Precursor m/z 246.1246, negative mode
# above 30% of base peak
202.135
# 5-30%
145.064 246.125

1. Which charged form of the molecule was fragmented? [M-H]-
2. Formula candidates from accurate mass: C13H17N3O2 (-0.8 ppm), C8H18ClN7 (+2.7 ppm), C8H17F4N3O (+4.5 ppm)
3. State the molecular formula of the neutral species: C13H17N3O2
4. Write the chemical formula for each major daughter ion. 202.135 C12H16N3-, 145.064 C8H7N3-
5. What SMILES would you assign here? Cc1cc(C(=O)O)c2c(C)nn(C(C)(C)C)c2n1
6. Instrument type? Orbitrap ID-X
7. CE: NCE 20
